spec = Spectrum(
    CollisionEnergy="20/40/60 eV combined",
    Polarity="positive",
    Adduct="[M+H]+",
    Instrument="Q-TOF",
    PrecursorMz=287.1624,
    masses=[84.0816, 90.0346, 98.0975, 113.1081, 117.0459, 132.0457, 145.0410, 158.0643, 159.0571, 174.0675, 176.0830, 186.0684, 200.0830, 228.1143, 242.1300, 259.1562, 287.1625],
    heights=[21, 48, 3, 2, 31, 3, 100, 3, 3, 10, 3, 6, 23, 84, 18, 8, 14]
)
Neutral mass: 286.1542. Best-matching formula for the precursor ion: C14H19N6O+. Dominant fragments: 90.0346 C6H4N+; 84.0816 C5H10N+. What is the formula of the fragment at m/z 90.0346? C6H4N+. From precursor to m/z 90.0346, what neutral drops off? C8H15N5O. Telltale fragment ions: 84.0816 = tetrahydropyridinium (piperidine type). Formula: C14H18N6O. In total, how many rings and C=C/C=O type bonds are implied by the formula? 9. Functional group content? amide; secondary amine; benzene ring; piperidine. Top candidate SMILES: CNC1CCCN(C(=O)c2ccccc2-n2cnnn2)C1. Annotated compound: N-methyl-1-[2-(1H-1,2,3,4-tetrazol-1-yl)benzoyl]piperidin-3-amine.
